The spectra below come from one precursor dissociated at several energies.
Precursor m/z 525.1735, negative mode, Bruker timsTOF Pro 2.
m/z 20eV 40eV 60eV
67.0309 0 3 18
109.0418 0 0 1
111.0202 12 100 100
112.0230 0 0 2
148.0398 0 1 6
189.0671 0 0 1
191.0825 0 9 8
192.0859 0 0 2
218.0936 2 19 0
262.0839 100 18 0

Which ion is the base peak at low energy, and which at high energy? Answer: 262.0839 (C12H12N3O4-) and 111.0202 (C4H3N2O2-), respectively.
State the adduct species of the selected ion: [2M-H]-
Identify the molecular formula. C12H13N3O4
SMILES: Cc1coc(C(=O)NCCn2cnc(C(=O)O)c2)c1
